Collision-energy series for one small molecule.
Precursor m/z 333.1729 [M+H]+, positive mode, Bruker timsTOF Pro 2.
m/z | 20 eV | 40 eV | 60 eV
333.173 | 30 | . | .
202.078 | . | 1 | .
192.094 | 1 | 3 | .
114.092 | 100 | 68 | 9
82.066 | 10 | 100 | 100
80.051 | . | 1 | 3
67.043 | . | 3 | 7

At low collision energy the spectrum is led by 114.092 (C6H12NO+); at high energy, 82.066 (C5H8N+) takes over.
- Fragment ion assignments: 114.092 C6H12NO+, 82.066 C5H8N+
- Formula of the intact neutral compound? C17H21FN4O2
- Elucidated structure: COC1CC(C(=O)Nc2cc(-c3cc(C)ccc3F)n[nH]2)N(C)C1
